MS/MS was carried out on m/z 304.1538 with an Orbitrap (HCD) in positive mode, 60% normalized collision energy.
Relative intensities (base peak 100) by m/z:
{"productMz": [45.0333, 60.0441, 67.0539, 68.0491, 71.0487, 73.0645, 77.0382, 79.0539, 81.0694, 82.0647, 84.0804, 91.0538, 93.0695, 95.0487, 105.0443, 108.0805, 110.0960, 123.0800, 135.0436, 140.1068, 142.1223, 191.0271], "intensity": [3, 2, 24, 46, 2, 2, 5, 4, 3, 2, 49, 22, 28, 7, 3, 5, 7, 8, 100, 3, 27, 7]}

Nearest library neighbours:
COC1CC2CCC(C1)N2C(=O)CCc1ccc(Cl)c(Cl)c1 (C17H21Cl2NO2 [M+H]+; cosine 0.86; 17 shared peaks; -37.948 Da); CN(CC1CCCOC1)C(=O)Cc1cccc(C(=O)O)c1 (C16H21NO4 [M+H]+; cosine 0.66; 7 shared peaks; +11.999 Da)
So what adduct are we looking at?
[M+H]+
Neutral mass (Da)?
303.1471
Possible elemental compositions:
C11H22N5O3P (+1.6 ppm), C17H21NO4 (-1.8 ppm), C8H23FN5O4P (-2.1 ppm), C12H21F4NO3 (+2.5 ppm), C10H21N7O2S (-4.0 ppm); 13 CHNOPSFCl formulas within 5 ppm
Assigned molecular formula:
C17H21NO4
Structurally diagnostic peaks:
135.0436 = methylenedioxybenzyl or methoxybenzoyl, 91.0538 = benzyl/tropylium, 84.0804 = tetrahydropyridinium (piperidine type), 77.0382 = phenyl
Sum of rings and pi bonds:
8
Deduced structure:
COC1CC2CCC(C1)N2C(=O)Cc1ccc2c(c1)OCO2
